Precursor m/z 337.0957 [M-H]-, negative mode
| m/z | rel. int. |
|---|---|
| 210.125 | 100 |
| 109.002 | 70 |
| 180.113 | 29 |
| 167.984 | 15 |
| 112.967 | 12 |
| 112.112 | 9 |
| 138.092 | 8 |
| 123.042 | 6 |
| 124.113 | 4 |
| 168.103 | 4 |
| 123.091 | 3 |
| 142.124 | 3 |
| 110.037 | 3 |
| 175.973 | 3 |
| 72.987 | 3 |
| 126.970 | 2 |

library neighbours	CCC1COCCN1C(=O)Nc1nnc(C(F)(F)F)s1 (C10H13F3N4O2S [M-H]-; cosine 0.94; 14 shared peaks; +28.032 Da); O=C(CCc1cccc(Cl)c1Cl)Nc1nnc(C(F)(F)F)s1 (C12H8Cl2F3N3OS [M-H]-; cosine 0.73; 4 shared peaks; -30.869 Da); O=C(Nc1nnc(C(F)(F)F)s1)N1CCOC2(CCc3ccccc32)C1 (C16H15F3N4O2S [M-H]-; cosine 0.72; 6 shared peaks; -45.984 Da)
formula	C12H17F3N4O2S
fragments	168.103 C9H14NO2-; 167.984 C3HF3N3S-; 138.092 C8H12NO-; 124.113 C8H14N-; 112.112 C7H14N-
smiles	CC(C)CC1COCCN1C(=O)Nc1nnc(C(F)(F)F)s1
instrument	Bruker timsTOF Pro 2
collision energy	60 eV
ccs	174.6
